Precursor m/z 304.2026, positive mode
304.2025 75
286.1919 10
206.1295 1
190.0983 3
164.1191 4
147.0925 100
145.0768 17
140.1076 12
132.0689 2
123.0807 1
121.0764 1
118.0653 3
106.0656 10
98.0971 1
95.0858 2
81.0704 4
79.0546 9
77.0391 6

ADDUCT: [M+H]+
NEUTRAL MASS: 303.1947
CANDIDATE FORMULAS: C14H26FN3O3 (-1.6 ppm), C17H25N3O2 (+2.1 ppm), C15H30NO3P (-3.3 ppm), C16H30ClNO2 (-3.9 ppm), C12H25F4N3O (+6.4 ppm); 10 CHNOPSFCl formulas within 10 ppm
FORMULA: C17H25N3O2
FRAGMENTS: 147.0925 C9H11N2+, 145.0768 C9H9N2+, 140.1076 C8H14NO+
GROUPS: amide; alcohol; pyrimidine
SMILES: Cc1ncc2c(n1)CCCC2NC(=O)CC1(O)CCCCC1
INSTRUMENT: Bruker timsTOF Pro 2
COLLISION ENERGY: 20/40/60 eV combined
CCS: 176.7
